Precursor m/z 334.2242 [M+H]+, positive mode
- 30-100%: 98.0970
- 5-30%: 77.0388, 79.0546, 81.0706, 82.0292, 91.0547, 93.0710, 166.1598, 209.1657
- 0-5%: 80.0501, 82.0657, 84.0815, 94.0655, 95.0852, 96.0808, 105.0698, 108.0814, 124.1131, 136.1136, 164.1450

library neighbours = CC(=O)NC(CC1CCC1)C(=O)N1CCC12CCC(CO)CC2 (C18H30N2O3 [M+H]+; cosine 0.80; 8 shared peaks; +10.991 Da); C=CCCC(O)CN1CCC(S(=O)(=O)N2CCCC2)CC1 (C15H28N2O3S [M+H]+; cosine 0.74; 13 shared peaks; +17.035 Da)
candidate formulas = C17H27N5O2 (+1.3 ppm), C14H28FN5O3 (-2.1 ppm), C14H31N5O2S (-8.8 ppm); 12 CHNOPSFCl formulas within 10 ppm
formula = C17H27N5O2
fragments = 166.1598 C11H20N+; 98.0970 C6H12N+; 93.0710 C7H9+; 91.0547 C7H7+; 82.0292 C4H4NO+; 81.0706 C6H9+; 79.0546 C6H7+; 77.0388 C6H5+
smiles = CC(=O)N1CCCCCC1C1CCN(C(=O)c2cnnn2C)CC1
name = 1-{2-[1-(1-methyl-1H-1,2,3-triazole-5-carbonyl)piperidin-4-yl]azepan-1-yl}ethan-1-one
instrument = Bruker timsTOF Pro 2
collision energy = 60 eV
ccs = 179.0
